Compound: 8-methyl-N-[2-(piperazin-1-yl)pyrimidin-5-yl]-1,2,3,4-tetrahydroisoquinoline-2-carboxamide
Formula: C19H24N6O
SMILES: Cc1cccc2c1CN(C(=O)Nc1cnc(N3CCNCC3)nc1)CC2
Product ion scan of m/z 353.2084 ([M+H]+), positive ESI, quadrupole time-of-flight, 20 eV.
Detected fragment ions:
353.2091 999 C19H25N6O+
206.1040 790 C9H12N5O+
163.0617 123 C7H7N4O+
148.1126 176 C10H14N+
